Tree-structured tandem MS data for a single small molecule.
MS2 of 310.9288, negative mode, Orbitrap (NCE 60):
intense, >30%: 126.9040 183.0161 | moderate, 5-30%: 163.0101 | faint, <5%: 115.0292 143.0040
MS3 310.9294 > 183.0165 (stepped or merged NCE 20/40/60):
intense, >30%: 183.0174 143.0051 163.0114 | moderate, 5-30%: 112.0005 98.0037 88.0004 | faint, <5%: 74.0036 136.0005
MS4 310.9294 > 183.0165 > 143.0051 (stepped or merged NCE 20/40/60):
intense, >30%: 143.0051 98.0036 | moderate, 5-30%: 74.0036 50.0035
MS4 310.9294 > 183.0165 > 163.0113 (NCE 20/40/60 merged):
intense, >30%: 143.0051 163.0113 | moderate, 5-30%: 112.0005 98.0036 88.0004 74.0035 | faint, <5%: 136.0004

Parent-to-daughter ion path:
C8H3F3IN2- -(HI)-> C8H2F3N2- -(FH)-> C8HF2N2-
Precursor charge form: [M-H]-
Give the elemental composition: C8H4F3IN2
Propose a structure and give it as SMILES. FC(F)(F)c1ccc2c(I)[nH]nc2c1
